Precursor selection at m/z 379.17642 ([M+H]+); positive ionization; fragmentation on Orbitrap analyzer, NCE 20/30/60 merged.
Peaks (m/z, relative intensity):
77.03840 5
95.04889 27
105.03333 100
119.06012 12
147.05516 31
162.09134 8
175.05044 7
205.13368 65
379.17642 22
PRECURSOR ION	C21H23N4O3+
DIAGNOSTIC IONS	105.03333 = benzoyl, 77.03840 = phenyl
FORMULA	C21H22N4O3
GROUPS	amide, benzene ring, imidazole
SMILES	O=C(Cn1c(=O)[nH]c2ccccc21)N1CCCN(C(=O)c2ccccc2)CC1
